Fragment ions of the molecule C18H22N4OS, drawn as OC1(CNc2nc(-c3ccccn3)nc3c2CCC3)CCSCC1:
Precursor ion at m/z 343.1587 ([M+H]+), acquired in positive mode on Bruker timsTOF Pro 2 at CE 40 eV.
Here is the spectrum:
| m/z | rel. int. |
|---|---|
| 77.0390 | 4 |
| 79.0547 | 12 |
| 85.0112 | 5 |
| 113.0423 | 35 |
| 131.0530 | 5 |
| 196.0874 | 7 |
| 213.1137 | 26 |
| 225.1139 | 14 |
| 226.1205 | 8 |
| 262.1342 | 5 |
| 263.1317 | 3 |
| 277.1451 | 4 |
| 279.1607 | 95 |
| 297.1175 | 8 |
| 325.1485 | 100 |
| 343.1591 | 9 |
